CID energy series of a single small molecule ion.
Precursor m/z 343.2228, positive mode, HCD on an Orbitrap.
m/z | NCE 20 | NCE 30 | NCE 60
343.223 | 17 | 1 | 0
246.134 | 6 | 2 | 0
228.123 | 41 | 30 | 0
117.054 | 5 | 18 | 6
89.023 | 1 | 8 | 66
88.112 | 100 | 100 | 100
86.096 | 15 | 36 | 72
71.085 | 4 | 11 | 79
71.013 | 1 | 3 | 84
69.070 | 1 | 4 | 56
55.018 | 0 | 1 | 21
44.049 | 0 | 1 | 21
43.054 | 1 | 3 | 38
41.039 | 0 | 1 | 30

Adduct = [M+H]+
Formula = C17H30N2O5
Class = Organoheterocyclic compounds > Epoxides > Oxirane carboxylic acids and derivatives
Smiles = CCOC(=O)C1OC1C(=O)NC(CC(C)C)C(=O)NCCC(C)C
Name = Aloxistatin
